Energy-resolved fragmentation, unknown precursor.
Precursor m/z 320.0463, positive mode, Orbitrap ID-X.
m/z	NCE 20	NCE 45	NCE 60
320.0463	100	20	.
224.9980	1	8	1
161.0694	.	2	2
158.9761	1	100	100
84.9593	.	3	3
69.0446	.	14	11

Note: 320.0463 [C14H12Cl2N5+] is the top peak at low CE, replaced by 158.9761 [C7H5Cl2+] once the energy is high.
adduct: [M+H]+
formula: C14H11Cl2N5
smiles: Clc1ccc(CNc2cc(-n3ccnc3)ncn2)c(Cl)c1
